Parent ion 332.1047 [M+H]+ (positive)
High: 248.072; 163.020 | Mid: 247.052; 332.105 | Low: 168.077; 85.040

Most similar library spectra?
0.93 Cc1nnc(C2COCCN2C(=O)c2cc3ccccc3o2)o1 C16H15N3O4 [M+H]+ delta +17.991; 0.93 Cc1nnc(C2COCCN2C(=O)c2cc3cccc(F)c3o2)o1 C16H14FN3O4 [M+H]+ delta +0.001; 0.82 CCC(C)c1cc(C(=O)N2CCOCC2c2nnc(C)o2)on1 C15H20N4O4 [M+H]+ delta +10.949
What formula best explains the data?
C16H14FN3O4
Ion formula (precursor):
C16H15FN3O4+
Which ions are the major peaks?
248.072 C13H11FNO3+; 163.020 C9H4FO2+
Annotation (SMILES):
Cc1nnc(C2COCCN2C(=O)c2cc3cc(F)ccc3o2)o1
Which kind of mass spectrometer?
Bruker timsTOF Pro 2
CE:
20 eV
CCS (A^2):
175.7
